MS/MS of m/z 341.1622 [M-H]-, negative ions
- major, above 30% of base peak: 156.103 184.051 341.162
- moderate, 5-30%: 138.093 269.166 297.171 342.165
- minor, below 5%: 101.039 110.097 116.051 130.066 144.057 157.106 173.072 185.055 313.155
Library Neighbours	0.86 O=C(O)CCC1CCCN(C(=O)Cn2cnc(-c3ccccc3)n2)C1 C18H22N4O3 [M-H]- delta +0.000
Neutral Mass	342.1692
Formula	C18H22N4O3
Neutral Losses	CO2 (carbon dioxide) to 297.171
Smiles	O=C(O)CCC1CCCCN1C(=O)Cn1cc(-c2ccccc2)nn1
Instrument	Bruker timsTOF Pro 2
Collision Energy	20/40/60 eV combined
Ccs	181.8
